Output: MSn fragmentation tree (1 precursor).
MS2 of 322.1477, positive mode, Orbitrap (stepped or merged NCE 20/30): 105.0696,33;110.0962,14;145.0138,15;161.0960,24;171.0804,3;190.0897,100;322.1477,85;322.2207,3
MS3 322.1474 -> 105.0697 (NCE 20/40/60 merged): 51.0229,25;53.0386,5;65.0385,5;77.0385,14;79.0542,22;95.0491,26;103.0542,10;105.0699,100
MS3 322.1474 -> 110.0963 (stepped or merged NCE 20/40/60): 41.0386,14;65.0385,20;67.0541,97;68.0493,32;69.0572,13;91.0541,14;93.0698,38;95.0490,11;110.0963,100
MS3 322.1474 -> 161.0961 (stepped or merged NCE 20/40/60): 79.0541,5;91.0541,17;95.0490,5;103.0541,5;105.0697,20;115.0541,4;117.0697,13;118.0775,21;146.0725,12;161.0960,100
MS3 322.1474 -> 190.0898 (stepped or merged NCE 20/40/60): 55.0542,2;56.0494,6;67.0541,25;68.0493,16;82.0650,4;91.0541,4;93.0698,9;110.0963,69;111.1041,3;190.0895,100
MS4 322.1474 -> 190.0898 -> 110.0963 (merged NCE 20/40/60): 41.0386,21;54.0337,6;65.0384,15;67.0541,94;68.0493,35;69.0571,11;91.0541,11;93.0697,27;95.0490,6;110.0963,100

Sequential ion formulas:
C17H24NO3S+ -(C9H15NO3S)-> C8H9+
C17H24NO3S+ -(C10H12O3S)-> C7H12N+
C17H24NO3S+ -(C9H8O)-> C8H16NO2S+ -(CH4O2S)-> C7H12N+
Question: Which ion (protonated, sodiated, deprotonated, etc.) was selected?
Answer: [M+H]+
Question: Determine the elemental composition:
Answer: C17H23NO3S
Question: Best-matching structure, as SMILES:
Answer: c1ccc(CC(=O)N2C3CCC2CC(S(C)(=O)=O)C3)cc1C
